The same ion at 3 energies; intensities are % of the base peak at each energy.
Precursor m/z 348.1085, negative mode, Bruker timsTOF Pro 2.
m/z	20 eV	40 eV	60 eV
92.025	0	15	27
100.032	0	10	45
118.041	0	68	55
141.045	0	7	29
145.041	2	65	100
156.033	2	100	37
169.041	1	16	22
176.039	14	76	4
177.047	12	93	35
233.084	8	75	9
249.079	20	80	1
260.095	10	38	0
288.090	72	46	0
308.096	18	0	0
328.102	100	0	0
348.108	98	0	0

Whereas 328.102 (C16H12F2N5O-) is the most intense fragment under gentle conditions, 145.041 (C8H5N2O-) prevails under harsh ones.
ADDUCT	[M-H]-
FRAGMENTS	328.102 C16H12F2N5O-; 308.096 C16H11FN5O-; 288.090 C16H10N5O-; 249.079 C14H9N4O-; 233.084 C14H9N4-; 177.047 C9H6FN2O-; 145.041 C8H5N2O-; 141.045 C9H5N2-
FORMULA	C16H14F3N5O
SMILES	c12ncccn1cc(CNc1ccccc1C(=O)NCC(F)(F)F)n2
